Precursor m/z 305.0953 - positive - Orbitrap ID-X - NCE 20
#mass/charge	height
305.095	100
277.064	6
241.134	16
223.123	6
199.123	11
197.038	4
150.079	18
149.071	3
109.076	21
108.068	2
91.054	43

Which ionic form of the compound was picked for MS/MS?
[M+H]+
Neutral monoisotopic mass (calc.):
304.0882
Which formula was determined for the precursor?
C15H17N2O3S+
For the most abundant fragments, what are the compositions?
150.079 C8H10N2O+; 109.076 C6H9N2+; 91.054 C7H7+
Ion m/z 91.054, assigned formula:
C7H7+
Going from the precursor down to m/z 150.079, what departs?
C7H7O2S
Key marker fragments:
91.054 = benzyl/tropylium
Formula:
C15H16N2O3S
Anyone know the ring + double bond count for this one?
9
What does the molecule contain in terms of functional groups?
amide; benzene ring; pyridine
Inferred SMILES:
Cc1ccnc(NC(=O)CS(=O)(=O)Cc2ccccc2)c1
